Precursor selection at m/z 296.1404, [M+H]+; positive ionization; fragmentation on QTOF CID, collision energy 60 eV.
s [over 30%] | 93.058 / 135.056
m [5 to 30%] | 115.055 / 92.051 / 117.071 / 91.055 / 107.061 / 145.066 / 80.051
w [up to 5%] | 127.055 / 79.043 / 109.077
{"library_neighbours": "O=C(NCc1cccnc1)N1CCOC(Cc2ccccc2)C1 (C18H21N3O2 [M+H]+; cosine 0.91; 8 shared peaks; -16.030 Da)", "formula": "C17H17N3O2", "fragments": "135.056 C7H7N2O+; 117.071 C9H9+; 115.055 C9H7+; 93.058 C6H7N+; 92.051 C6H6N+", "smiles": "CC(NC(=O)NCc1cccnc1)c1cc2ccccc2o1"}
